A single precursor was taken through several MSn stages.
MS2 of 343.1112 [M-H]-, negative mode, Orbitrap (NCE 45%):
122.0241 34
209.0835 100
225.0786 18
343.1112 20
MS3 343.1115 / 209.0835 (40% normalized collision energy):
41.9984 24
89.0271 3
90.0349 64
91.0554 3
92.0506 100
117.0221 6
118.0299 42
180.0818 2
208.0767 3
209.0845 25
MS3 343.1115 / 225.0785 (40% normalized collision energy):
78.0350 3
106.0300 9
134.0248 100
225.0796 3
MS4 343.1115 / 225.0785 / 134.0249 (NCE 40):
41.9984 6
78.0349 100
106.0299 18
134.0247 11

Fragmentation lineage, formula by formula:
C18H19N2O3S-, minus C4H8NO2S gives C14H11NO-
formula	C18H20N2O3S
smiles	Cc1cccc(C(=O)Nc2ccc(S(=O)(=O)N3CCCC3)cc2)c1
